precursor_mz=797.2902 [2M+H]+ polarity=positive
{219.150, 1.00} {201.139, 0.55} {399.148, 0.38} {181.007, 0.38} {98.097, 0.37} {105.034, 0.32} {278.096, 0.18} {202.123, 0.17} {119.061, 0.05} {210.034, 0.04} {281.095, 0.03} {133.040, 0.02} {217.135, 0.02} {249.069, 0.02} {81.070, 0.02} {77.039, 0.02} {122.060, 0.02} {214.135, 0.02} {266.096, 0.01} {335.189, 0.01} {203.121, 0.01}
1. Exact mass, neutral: 398.1413
2. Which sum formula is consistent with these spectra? C20H22N4O3S
3. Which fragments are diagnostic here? 105.034 = benzoyl
4. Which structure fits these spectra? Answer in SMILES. O=C(NCC1CCCCN1S(=O)(=O)c1c[nH]c2ncccc12)c1ccccc1
5. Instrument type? Bruker timsTOF Pro 2
6. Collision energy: 60 eV
7. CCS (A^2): 267.1
